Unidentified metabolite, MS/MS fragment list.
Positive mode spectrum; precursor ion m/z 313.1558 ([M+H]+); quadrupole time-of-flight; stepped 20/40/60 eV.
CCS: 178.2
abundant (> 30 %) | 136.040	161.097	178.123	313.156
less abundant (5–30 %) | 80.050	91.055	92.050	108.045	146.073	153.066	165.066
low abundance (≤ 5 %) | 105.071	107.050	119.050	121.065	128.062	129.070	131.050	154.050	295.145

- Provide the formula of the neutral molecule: C18H20N2O3
- In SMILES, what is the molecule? COc1ccccc1C1CCN(C(=O)c2cncc(C)c2O)C1
